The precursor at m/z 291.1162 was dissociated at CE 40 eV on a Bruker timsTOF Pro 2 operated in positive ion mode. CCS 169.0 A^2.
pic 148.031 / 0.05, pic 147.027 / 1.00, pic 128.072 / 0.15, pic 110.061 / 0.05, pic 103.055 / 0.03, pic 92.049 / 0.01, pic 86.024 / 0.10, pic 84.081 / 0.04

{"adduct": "[M+H]+", "candidate_formulas": "C15H18N2O2S (+0.1 ppm), C12H19FN2O3S (-3.9 ppm), C16H19O3P (+6.0 ppm); 37 CHNOPSFCl formulas within 10 ppm", "formula": "C15H18N2O2S", "fragments": "147.027 C9H7S+, 128.072 C6H10NO2+, 110.061 C6H8NO+, 86.024 C3H4NO2+, 84.081 C5H10N+", "groups": "alcohol, urea, benzene ring, pyrrolidine, thiophene", "smiles": "CC1CC(O)CN1C(=O)NCc1cc2ccccc2s1"}
